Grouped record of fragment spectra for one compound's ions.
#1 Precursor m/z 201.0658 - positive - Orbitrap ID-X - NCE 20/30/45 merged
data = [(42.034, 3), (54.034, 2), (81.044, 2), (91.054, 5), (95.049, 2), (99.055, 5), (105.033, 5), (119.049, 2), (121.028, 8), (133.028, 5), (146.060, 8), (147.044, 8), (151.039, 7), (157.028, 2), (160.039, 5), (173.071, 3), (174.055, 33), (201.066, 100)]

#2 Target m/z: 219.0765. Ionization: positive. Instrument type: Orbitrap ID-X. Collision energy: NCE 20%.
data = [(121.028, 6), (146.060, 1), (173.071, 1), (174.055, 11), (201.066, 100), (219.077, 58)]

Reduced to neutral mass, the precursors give 218.0691 from 201.0658 as [M+H-H2O]+, 218.0692 from 219.0765 as [M+H]+.
1. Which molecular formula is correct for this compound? C11H10N2O3
2. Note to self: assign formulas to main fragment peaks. from the [M+H]+ precursor, 201.066 C11H9N2O2+, 121.028 C7H5O2+
3. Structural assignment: Cn1cc(Oc2ccccc2C(=O)O)cn1
